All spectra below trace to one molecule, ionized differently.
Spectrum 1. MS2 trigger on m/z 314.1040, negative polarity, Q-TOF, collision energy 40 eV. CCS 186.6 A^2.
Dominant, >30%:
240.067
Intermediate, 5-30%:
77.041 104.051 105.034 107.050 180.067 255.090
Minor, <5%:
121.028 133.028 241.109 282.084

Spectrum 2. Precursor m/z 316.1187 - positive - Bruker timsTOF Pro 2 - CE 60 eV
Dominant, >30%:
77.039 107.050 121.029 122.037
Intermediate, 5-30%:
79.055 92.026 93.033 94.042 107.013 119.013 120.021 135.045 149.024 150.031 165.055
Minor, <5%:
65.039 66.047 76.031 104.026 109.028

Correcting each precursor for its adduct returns 315.1113 from 314.1040 as [M-H]-; 315.1114 from 316.1187 as [M+H]+.
1. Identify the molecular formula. C17H17NO5
2. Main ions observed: from the [M-H]- precursor, 255.090 C15H13NO3-, 240.067 C14H10NO3-, 180.067 C9H10NO3-, 105.034 C7H5O-, 77.041 C6H5-
3. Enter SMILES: COc1cccc(C(=O)NCc2ccc(C(=O)O)cc2)c1OC
